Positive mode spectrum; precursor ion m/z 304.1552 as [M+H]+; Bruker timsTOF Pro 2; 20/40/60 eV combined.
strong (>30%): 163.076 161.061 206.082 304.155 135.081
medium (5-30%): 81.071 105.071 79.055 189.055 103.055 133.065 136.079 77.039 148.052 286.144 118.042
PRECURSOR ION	C17H22NO4+
FRAGMENTS	206.082 C11H12NO3+; 189.055 C11H9O3+; 163.076 C10H11O2+; 161.061 C10H9O2+; 135.081 C9H11O+; 105.071 C8H9+; 81.071 C6H9+; 79.055 C6H7+
DIAGNOSTIC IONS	77.039 = phenyl
FORMULA	C17H21NO4
SMILES	COc1ccc2c(CC(=O)NC3CCC(O)CC3)coc2c1
NAME	N-(4-hydroxycyclohexyl)-2-(6-methoxy-1-benzofuran-3-yl)acetamide
